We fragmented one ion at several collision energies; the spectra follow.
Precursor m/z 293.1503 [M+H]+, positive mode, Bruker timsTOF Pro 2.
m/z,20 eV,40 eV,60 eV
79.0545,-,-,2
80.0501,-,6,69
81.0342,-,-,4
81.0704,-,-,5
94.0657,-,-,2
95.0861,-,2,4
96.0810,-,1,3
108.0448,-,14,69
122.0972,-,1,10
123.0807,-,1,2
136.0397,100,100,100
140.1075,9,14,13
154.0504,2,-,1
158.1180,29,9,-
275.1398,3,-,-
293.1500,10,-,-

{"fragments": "158.1180 C8H16NO2+; 140.1075 C8H14NO+; 136.0397 C7H6NO2+; 108.0448 C6H6NO+; 80.0501 C5H6N+", "formula": "C15H20N2O4", "smiles": "Cc1ccc(C(=O)N2CCCCC2CCC(=O)O)c(=O)[nH]1"}
